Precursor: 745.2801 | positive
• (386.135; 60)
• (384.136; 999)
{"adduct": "[2M+Na]+", "formula": "C18H23N3O3S", "instrument": "Bruker timsTOF Pro 2", "collision_energy": "40 eV", "ccs": "283.6"}
